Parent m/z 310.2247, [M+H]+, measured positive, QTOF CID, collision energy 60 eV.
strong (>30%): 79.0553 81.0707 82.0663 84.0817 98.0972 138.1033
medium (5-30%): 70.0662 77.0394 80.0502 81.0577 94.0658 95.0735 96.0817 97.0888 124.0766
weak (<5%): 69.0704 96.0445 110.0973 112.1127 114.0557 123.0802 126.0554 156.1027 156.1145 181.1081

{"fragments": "138.1033 C7H12N3+; 84.0817 C5H10N+; 82.0663 C5H8N+", "diagnostic_ions": "84.0817 = tetrahydropyridinium (piperidine type)", "formula": "C15H27N5O2", "name": "N-[(5-tert-butyl-1H-1,2,4-triazol-3-yl)methyl]-4-methoxy-3-methylpiperidine-1-carboxamide", "smiles": "COC1CCN(C(=O)NCc2n[nH]c(C(C)(C)C)n2)CC1C"}
